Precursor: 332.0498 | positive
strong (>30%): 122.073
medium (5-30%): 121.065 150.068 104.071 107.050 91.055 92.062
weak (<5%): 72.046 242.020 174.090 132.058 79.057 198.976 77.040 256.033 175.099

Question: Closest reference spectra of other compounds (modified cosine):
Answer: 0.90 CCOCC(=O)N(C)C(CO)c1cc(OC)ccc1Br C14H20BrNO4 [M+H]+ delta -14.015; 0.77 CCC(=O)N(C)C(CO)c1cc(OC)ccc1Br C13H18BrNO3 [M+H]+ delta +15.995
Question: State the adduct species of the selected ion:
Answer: [M+H]+
Question: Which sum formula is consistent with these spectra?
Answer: C13H18BrNO4
Question: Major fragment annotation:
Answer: 150.068 C9H10O2+; 122.073 C8H10O+; 121.065 C8H9O+; 107.050 C7H7O+; 104.071 C4H10NO2+
Question: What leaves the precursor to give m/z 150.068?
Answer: C4H9BrNO2
Question: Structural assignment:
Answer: COCC(=O)N(C)C(CO)c1cc(OC)ccc1Br
Question: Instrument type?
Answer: Bruker timsTOF Pro 2
Question: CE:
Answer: 40 eV
Question: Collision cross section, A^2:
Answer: 162.2
